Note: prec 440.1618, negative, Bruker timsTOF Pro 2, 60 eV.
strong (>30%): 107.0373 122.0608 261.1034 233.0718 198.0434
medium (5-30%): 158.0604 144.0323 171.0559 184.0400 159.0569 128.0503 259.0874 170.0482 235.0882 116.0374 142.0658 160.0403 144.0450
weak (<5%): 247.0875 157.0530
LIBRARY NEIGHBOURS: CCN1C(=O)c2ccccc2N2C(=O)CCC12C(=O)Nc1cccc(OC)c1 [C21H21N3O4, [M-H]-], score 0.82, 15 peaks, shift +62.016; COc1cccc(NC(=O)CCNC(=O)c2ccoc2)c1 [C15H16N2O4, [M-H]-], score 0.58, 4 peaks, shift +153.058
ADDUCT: [M-H]-
FORMULA: C26H23N3O4
SMILES: COc1cccc(NC(=O)C23CCC(=O)N2c2ccccc2C(=O)N3Cc2ccccc2)c1
NAME: 4-benzyl-N-(3-methoxyphenyl)-1,5-dioxo-1H,2H,3H,3aH,4H,5H-pyrrolo[1,2-a]quinazoline-3a-carboxamide
